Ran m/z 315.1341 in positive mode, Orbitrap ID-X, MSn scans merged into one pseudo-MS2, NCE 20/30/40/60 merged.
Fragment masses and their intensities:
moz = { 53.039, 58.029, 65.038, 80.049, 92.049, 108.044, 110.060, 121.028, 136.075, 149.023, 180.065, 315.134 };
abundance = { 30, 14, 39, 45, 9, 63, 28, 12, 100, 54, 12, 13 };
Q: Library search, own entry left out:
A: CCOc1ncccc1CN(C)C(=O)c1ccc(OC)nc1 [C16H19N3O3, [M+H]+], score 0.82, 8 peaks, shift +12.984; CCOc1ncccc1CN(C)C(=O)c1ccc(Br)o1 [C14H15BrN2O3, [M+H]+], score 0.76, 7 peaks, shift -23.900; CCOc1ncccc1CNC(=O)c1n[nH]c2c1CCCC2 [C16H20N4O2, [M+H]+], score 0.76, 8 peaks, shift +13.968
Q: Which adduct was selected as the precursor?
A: [M+H]+
Q: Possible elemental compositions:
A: C17H18N2O4 (+0.5 ppm), C15H20F2N2OS (+1.2 ppm), C14H22ClF3O2 (+2.5 ppm), C18H14N6 (-3.7 ppm), C15H23O5P (-4.7 ppm); 24 CHNOPSFCl formulas within 5 ppm
Q: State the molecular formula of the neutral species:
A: C17H18N2O4
Q: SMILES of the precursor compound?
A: CCOc1ncccc1CN(C)C(=O)c1ccc2c(c1)OCO2
Q: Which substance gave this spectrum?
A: N-[(2-ETHOXYPYRIDIN-3-YL)METHYL]-N-METHYL-2H-1,3-BENZODIOXOLE-5-CARBOXAMIDE
